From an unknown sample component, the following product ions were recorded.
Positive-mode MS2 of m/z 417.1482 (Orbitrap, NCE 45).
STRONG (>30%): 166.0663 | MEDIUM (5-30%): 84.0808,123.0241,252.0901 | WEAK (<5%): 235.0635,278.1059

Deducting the [M+H]+ adduct from the precursor gives 417.1482 - 1.0073 = 416.1409 Da.
5 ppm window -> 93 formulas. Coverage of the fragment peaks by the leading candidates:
C10H20F3N10O3P -0.1 ppm, 100%
C19H18F2N6O3 +0.2 ppm, 100%
C11H20ClF3N10O2 -0.5 ppm, 100%
C16H23Cl2FN8 +0.6 ppm, 100%
C21H22ClFN4O2 -1.5 ppm, 100%
Fragment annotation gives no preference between C21H22ClFN4O2 and C19H18F2N6O3; C21H22ClFN4O2 is the formula (-1.5 ppm, RDBE 12).
Sub-formulas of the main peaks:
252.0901 C12H15ClN3O+, loss of C9H8FNO
166.0663 C9H9FNO+, loss of C12H14ClN3O
123.0241 C7H4FO+, loss of C14H19ClN4O
84.0808 C5H10N+, loss of C16H13ClFN3O2; tetrahydropyridinium (piperidine type)
Interpreted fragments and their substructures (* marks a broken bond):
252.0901 *N1CCC(n2c(=O)[nH]c3cc(Cl)ccc32)CC1
166.0663 *CCNC(=O)c1ccc(F)cc1
123.0241 *C(=O)c1ccc(F)cc1
84.0808 *C1CCN(*)CC1
Pretty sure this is Halopemide, C21H22ClFN4O2, SMILES c1(C(=O)NCCN2CCC(n3c(=O)[nH]c4cc(Cl)ccc43)CC2)ccc(F)cc1.
